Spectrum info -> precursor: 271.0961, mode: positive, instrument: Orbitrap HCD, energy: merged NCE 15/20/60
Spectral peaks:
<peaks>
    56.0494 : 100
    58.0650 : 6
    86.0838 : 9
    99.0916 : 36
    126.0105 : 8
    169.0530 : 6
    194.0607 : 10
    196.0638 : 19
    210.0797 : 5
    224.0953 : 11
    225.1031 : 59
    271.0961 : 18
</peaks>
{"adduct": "[M+H]+", "formula": "C11H15ClN4O2", "smiles": "CCN(Cc1ccc(Cl)nc1)C(=C[N+](=O)[O-])NC", "name": "Nitenpyram"}
